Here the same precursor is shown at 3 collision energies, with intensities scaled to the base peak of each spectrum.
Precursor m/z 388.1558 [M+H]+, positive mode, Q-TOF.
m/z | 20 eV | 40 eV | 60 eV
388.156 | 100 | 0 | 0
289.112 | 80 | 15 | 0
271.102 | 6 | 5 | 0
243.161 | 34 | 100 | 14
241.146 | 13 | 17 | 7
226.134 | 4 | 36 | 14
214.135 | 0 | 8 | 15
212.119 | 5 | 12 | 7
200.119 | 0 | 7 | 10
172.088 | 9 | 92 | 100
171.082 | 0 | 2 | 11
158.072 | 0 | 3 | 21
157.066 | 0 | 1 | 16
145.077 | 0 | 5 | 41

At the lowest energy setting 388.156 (C17H22N7O2S+) is the base peak; at the highest, 172.088 (C10H10N3+) is.
FRAGMENTS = 289.112 C14H17N4OS+, 243.161 C14H19N4+, 241.146 C14H17N4+, 226.134 C14H16N3+, 214.135 C13H16N3+, 212.119 C13H14N3+, 200.119 C12H14N3+, 172.088 C10H10N3+
FORMULA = C17H21N7O2S
SMILES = Cn1nncc1S(=O)(=O)N1Cc2cnn(-c3ccccn3)c2CC(C)(C)C1
